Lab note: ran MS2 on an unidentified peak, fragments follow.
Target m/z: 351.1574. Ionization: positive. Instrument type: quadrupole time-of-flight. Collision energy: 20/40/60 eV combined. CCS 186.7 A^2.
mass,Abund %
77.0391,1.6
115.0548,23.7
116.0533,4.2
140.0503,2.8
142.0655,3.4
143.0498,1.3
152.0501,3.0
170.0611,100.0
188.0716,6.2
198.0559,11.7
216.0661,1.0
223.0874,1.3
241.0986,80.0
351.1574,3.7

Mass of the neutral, [M+H]+ basis: 351.1574 - 1.0073 = 350.1501 Da
For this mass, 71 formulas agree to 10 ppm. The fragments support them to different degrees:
C15H19FN6O3 -0.4 ppm, 98%
C16H23N4O3P -1.9 ppm, 98%
C18H18N6O2 +2.9 ppm, 98%
Coverage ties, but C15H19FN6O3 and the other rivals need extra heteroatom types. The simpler C18H18N6O2 is right (+2.9 ppm; RDBE 13).
Consistent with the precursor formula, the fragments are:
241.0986 C14H13N2O2+, loss of C4H6N4
198.0559 C12H8NO2+, loss of C6H11N5
170.0611 C11H8NO+, loss of C7H11N5O
152.0501 C11H6N+, loss of C7H13N5O2
142.0655 C10H8N+, loss of C8H11N5O2
Observed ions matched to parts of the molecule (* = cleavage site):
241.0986 *C(C)NC(=O)c1cc(Oc2ccccc2)ccn1
198.0559 *C(=O)c1cc(Oc2ccccc2)ccn1
170.0611 *c1cc(Oc2ccccc2)ccn1
Best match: CC(NC(=O)c1cc(Oc2ccccc2)ccn1)c1nnnn1C1CC1 [C18H18N6O2]
